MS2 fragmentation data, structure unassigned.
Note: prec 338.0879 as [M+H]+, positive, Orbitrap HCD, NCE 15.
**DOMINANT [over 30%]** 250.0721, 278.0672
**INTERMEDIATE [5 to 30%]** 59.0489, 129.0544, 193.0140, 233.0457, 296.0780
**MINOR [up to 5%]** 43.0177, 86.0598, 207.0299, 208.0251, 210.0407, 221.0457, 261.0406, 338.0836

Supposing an [M+H]+ ion, M works out to 338.0879 - 1.0073 = 337.0806 Da.
Formula: C16H19NO3S2, 0.0 ppm, RDBE 8 (one of 41 candidates at 5 ppm).
Fragment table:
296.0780 C14H18NO2S2+, loss of ketene (C2H2O)
278.0672 C14H16NOS2+, loss of acetic acid (C2H4O2)
250.0721 C13H16NS2+, loss of C3H4O3
193.0140 C10H9S2+, loss of C6H11NO3
59.0489 C3H7O+, loss of C13H13NO2S2
Fragment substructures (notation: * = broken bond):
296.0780 *OC(C)(C)C(=O)NCCc1ccc(-c2cccs2)s1
278.0672 *C(C)(C)C(=O)NCCc1ccc(-c2cccs2)s1
193.0140 *CCc1ccc(-c2cccs2)s1
59.0489 *OC(*)(C)C
Solution: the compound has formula C16H19NO3S2 and SMILES c1ccc(-c2ccc(CCNC(=O)C(C)(C)OC(C)=O)s2)s1.
